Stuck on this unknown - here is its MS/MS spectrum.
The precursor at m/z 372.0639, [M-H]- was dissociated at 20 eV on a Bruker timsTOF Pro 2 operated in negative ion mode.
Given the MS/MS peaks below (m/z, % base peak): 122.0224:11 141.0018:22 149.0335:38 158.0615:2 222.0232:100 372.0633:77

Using [M-H]-, the arithmetic 372.0639 + 1.0073 gives 373.0712 Da for M.
Accurate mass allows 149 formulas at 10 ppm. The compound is C15H14F3N3O3S (+1.0 ppm, 9 rings plus double bonds).
Major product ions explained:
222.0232 C10H8NO3S-, loss of C5H5F3N2
149.0335 C5H4F3N2-, loss of C10H9NO3S
141.0018 C6H5O2S-, loss of C9H8F3N3O
Q: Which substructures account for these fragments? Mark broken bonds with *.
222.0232 *C(=O)NC1CCS(=O)(=O)c2ccccc21
149.0335 *c1c(C(F)(F)F)cnn1C
141.0018 *c1ccccc1S(*)(=O)=O
This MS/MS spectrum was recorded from Cn1ncc(C(F)(F)F)c1C(=O)NC1CCS(=O)(=O)c2ccccc21, which has the formula C15H14F3N3O3S.
